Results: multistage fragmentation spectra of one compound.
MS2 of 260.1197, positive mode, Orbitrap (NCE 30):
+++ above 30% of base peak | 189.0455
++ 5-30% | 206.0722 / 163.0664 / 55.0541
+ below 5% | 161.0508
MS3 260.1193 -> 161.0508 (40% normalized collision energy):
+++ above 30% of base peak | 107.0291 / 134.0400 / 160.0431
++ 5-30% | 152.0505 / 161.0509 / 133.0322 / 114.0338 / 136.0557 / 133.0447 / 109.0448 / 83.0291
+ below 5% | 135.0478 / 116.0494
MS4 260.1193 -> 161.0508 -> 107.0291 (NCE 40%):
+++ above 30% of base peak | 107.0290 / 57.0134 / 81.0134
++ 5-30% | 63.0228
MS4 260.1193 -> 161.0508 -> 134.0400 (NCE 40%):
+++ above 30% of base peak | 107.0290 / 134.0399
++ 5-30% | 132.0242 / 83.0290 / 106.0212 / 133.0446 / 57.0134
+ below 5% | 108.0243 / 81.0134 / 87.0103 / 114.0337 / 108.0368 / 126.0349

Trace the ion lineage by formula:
C14H15FN3O+ -(C5H9NO)-> C9H6FN2+ -(C2H2N2)-> C7H4F+
C14H15FN3O+ -(C5H9NO)-> C9H6FN2+ -(CHN)-> C8H5FN+
1. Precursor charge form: [M+H]+
2. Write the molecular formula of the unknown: C14H14FN3O
3. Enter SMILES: O=C(NCC1CC1)c1cc(-c2ccn[nH]2)ccc1F
